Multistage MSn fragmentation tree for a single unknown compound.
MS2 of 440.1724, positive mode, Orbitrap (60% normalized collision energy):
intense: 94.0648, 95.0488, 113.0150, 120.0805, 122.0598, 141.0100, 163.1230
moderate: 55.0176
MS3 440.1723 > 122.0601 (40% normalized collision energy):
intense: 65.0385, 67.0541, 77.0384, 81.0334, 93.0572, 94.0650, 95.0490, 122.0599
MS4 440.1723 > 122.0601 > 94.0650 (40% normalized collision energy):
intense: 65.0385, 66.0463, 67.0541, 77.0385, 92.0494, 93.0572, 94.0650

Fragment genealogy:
C24H27ClN3O3+ -(C17H19ClN2O2)-> C7H8NO+ -(CO)-> C6H8N+
1. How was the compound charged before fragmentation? [M+H]+
2. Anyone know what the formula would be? C24H26ClN3O3
3. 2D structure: O=C(COc1ccc(Cl)cc1)NCC(c1ccco1)N1CCN(c2ccccc2)CC1
